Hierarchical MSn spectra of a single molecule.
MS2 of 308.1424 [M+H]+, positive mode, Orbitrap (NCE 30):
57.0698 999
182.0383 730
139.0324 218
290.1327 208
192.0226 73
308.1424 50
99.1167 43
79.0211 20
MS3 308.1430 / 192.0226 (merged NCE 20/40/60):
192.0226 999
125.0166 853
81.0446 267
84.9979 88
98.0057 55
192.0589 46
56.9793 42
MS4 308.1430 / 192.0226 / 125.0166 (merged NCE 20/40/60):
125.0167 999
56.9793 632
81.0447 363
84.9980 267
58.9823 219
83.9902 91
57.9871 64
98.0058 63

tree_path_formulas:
C15H22N3O2S+, minus C7H16O gives C8H6N3OS+, minus C3HNO gives C5H5N2S+
Empirical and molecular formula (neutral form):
C15H21N3O2S
Write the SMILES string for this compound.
CCCC(CCC)C(=O)Nc1c(C)nc2sccn2c1=O
